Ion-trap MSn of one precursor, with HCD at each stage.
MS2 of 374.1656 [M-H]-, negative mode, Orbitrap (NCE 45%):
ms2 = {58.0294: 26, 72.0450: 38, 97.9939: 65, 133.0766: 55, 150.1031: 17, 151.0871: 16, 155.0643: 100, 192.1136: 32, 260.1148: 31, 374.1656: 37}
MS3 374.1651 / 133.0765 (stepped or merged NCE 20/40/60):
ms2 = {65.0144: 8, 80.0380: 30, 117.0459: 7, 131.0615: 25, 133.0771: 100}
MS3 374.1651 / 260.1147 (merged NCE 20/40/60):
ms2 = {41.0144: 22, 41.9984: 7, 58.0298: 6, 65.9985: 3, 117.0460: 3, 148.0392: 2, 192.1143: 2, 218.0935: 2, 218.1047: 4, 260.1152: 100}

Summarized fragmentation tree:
C18H24N5O2S-, minus C10H15N3O2S gives C8H9N2-
Suggest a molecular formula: C18H25N5O2S
Propose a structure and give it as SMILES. CC(=O)NCC1CCn2ncc(C(=O)Nc3ncc(C(C)(C)C)s3)c2C1
